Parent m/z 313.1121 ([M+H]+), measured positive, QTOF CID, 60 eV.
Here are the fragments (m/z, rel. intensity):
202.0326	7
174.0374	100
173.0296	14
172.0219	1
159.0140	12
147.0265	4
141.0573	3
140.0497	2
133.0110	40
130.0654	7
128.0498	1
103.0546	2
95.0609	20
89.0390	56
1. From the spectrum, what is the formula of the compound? C16H16N4OS
2. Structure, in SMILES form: Cc1nc(-c2ccc(C(=O)NCCc3ncc[nH]3)cc2)cs1
